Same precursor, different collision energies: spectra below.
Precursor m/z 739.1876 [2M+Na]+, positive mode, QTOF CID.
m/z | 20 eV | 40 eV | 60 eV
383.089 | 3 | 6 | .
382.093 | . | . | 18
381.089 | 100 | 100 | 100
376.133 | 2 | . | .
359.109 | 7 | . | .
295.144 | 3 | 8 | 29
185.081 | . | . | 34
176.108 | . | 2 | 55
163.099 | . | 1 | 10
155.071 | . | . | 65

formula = C18H18N2O4S
smiles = O=S(=O)(Cc1noc2ccccc12)N1CC(CO)Cc2ccccc21
